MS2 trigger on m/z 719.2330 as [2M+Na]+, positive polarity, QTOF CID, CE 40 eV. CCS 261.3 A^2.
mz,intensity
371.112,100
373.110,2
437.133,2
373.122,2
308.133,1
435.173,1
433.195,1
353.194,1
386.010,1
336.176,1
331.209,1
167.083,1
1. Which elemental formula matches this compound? C19H16N4O3
2. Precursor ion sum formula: C38H32N8NaO6+
3. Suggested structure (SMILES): COc1ccc(-c2nc(CNC(=O)c3cc4ccccc4o3)n[nH]2)cc1
4. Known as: N-{[5-(4-methoxyphenyl)-1H-1,2,4-triazol-3-yl]methyl}-1-benzofuran-2-carboxamide
